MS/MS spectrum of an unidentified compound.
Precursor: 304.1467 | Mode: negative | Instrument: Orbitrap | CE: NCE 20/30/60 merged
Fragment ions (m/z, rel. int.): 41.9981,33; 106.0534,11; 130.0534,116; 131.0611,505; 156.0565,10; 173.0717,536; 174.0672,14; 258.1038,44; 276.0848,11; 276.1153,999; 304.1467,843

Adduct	[M-H]-
Neutral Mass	305.1528
Precursor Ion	C19H18N3O-
Formula	C19H19N3O
Smiles	Cc1nc2c(C(=O)NC3(c4ccccc4)CCC3)cccc2[nH]1
